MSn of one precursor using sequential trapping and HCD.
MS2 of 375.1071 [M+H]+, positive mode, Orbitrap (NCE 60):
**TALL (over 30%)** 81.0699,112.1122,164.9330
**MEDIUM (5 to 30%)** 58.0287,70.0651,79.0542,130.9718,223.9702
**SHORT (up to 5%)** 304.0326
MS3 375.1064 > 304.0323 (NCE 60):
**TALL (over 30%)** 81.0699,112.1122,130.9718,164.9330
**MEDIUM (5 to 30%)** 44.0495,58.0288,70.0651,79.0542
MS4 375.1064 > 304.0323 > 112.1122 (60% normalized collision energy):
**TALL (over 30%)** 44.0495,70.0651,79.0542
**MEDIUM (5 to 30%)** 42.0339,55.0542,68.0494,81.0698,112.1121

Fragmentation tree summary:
C17H25Cl2N2OS+ -(C4H9N)-> C13H16Cl2NOS+ -(C6H2Cl2OS)-> C7H14N+
Formula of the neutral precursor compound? C17H24Cl2N2OS. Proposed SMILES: c1(Cl)sc(Cl)cc1CC(=O)N(C)C1CCCCC1N1CCCC1.
